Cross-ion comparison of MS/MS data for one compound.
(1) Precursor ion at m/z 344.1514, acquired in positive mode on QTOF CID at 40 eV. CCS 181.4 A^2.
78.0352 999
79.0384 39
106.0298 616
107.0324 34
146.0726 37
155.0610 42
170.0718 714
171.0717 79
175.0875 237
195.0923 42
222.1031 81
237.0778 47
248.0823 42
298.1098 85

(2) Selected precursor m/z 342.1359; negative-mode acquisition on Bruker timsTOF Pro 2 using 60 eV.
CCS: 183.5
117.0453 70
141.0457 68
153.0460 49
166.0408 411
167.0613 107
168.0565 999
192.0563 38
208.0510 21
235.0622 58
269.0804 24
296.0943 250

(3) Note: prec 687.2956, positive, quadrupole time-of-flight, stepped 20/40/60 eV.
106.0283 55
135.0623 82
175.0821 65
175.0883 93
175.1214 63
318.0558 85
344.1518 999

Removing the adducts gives 343.1441 from 344.1514 as [M+H]+; 343.1432 from 342.1359 as [M-H]-; 343.1442 from 687.2956 as [2M+H]+.
{"formula": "C20H17N5O", "fragments": "from the [M-H]- precursor, 296.0943 C18H10N5-; 168.0565 C10H6N3-; 167.0613 C11H7N2-; 166.0408 C10H4N3-; 117.0453 C7H5N2-", "smiles": "N#Cc1cnc2ccccc2c1NC1CCN(C(=O)c2ccccn2)C1"}
